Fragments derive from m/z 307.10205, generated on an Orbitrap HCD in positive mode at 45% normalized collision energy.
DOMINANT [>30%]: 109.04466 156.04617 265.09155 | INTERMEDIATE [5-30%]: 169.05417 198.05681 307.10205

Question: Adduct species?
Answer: [M+H]+
Question: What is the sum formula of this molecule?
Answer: C14H15FN4OS
Question: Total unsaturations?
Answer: 9
Question: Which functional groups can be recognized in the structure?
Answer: amide, thioether, benzene ring, aryl fluoride
Question: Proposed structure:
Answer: CC(=O)N1CCCn2c(SCc3ccc(F)cc3)nnc21
Question: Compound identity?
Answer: 8-acetyl-5,6,7,8-tetrahydro[1,2,4]triazolo[4,3-a]pyrimidin-3-yl 4-fluorobenzyl sulfide
